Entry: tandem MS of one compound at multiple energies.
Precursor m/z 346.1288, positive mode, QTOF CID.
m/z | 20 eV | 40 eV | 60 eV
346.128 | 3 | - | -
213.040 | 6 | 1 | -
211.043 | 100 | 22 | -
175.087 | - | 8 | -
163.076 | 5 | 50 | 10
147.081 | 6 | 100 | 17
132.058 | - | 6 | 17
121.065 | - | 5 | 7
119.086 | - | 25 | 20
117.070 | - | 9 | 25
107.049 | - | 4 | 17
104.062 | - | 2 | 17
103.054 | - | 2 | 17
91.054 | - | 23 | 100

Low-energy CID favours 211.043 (C10H11O3S+), whereas high-energy CID favours 91.054 (C7H7+).
Which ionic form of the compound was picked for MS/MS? [M+H]+
Formula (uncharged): C16H21F2NO3S
Tentative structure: CC1(C)Cc2cc(S(=O)(=O)NC3CCCC(F)(F)C3)ccc2O1
